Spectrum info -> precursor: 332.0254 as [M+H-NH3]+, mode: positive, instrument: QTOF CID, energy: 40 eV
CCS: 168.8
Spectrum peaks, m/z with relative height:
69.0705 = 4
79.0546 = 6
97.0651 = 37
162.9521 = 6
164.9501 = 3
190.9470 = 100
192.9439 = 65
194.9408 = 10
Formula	C14H15Cl2FN2O3
Groups	amide; benzene ring; aryl fluoride; aryl chloride
Smiles	NC(=O)C1(CNC(=O)c2cc(F)c(Cl)cc2Cl)CCOCC1
